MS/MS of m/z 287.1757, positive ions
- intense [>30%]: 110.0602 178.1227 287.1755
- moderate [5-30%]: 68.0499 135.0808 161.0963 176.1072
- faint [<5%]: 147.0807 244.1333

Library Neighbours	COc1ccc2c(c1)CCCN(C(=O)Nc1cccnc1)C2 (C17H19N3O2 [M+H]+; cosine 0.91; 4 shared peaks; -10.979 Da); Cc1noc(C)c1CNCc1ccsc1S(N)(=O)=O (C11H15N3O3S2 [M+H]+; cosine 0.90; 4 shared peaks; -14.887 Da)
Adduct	[M+H]+
Neutral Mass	286.1681
Candidate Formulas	C9H24ClFN6O (0.0 ppm), C17H22N2O2 (+1.0 ppm), C10H19FN8O (+6.4 ppm); 16 CHNOPSFCl formulas within 10 ppm
Formula	C17H22N2O2
Smiles	O(C)c1ccc2c(c1)CCCN(Cc1c(C)noc1C)C2
Instrument	Bruker timsTOF Pro 2
Collision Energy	20 eV
Ccs	169.3
